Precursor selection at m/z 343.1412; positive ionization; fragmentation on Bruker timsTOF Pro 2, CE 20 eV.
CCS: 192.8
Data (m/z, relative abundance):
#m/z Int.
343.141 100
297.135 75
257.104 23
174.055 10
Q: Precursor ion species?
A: [M+H]+
Q: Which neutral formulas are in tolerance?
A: C17H18N4O4 (+3.3 ppm), C9H23ClN8O2S (-4.1 ppm), C11H19N8O3P (+6.3 ppm), C11H23ClN4O6 (+9.7 ppm); 65 CHNOPSFCl formulas within 10 ppm
Q: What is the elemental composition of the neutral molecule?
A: C17H18N4O4
Q: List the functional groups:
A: carboxylic acid, amide, lactam, benzene ring, pyrazole
Q: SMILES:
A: CC(C)(C(=O)O)n1cc(NC(=O)c2ccc3c(c2)CCC(=O)N3)cn1
